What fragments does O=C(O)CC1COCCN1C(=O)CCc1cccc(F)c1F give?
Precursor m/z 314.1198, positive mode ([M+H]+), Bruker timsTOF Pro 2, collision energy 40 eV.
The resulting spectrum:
mz,intensity
86.0606,999
101.0388,78
115.0369,21
121.0458,97
127.0360,90
141.0519,840
146.0822,191
Ion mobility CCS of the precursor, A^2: 160.3
